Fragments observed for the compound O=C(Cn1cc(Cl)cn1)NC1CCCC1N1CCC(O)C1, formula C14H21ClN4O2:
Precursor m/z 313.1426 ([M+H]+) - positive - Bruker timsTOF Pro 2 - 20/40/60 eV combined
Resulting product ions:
TALL (30-100%): 115.006 [C4H4ClN2+]; 226.074 [C10H13ClN3O+]; 313.143 [C14H22ClN4O2+]
MEDIUM (5-30%): 67.054 [C5H7+]; 84.081 [C5H10N+]; 88.076 [C4H10NO+]; 96.081 [C6H10N+]; 160.027 [C5H7ClN3O+]
SHORT (0-5%): 154.123 [C9H16NO+]
Ion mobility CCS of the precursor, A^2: 174.6
